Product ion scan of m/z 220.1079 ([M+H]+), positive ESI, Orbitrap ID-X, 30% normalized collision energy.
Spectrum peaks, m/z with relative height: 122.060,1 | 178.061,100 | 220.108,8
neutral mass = 219.1008
formula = C11H13N3O2
precursor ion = C11H14N3O2+
fragments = 178.061 C8H8N3O2+
neutral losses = C3H6 (propene) to 178.061
rdbe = 7
smiles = c1(C)cc(C(=O)O)c2cnn(C(C)C)c2n1
